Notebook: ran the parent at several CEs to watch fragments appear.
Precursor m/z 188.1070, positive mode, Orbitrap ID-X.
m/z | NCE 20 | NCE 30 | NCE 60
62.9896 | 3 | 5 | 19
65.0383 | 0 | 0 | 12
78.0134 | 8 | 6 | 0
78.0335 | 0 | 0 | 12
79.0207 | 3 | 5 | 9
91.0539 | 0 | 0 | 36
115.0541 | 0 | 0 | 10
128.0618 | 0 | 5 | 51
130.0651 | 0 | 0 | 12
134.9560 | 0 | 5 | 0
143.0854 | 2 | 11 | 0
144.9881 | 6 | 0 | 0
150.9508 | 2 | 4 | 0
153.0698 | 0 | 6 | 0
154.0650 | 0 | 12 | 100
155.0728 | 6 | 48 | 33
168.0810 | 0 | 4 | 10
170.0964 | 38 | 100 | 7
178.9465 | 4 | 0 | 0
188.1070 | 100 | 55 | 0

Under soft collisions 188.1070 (C12H14NO+) leads; under hard collisions 154.0650 (C11H8N+) leads.
Ion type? [M+H-H2O]+. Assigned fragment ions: 170.0964 C12H12N+, 155.0728 C11H9N+, 154.0650 C11H8N+, 143.0854 C11H11+, 130.0651 C9H8N+, 128.0618 C10H8+, 115.0541 C9H7+, 91.0539 C7H7+. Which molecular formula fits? C12H15NO2. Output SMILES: Cc1ccc(N2CCCC2)c(C(=O)O)c1.
